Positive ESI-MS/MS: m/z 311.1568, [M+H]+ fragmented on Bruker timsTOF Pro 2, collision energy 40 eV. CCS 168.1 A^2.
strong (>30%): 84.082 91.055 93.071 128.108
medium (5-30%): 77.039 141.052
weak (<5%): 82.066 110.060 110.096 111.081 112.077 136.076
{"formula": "C16H20F2N2O2", "smiles": "O=C(NCCc1ccc(F)c(F)c1)N1C2CCC1CC(O)C2"}
